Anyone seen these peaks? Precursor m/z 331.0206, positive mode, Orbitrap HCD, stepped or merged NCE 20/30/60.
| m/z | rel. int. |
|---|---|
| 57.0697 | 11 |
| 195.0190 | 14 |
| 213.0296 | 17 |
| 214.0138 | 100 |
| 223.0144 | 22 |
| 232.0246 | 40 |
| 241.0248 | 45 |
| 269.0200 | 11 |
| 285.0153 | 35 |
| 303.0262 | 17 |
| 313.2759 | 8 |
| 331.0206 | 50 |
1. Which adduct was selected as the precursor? [M+H]+
2. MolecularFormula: C14H6N2O8
3. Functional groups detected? carboxylic acid, ketone, pyridine
4. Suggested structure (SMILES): c12nc(C(=O)O)cc(C(=O)O)c1-c1[nH]c(C(=O)O)cc1C(=O)C2=O
5. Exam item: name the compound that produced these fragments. pyrroloquinoline quinone
